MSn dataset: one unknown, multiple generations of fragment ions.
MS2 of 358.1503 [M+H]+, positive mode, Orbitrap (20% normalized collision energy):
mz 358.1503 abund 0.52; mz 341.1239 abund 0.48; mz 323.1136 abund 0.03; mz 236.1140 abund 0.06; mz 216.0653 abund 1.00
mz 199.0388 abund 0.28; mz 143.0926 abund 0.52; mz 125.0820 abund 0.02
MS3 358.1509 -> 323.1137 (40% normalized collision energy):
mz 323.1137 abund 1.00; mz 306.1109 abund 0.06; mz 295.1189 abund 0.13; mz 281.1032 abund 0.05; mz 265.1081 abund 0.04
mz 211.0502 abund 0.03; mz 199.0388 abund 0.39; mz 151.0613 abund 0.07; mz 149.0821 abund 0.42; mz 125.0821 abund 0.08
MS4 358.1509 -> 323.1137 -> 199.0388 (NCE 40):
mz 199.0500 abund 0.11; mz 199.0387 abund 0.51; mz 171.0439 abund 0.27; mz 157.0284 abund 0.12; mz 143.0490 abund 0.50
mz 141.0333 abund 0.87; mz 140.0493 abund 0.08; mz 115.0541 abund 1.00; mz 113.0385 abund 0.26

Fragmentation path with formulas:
C17H20N5O4+ -(H5NO)-> C17H15N4O3+ -(C5H8N4)-> C12H7O3+
{"formula": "C17H19N5O4", "smiles": "CC1=C(C(N)=O)C(c2ccc3c(c2)OCO3)n2nc(CCCO)nc2N1"}
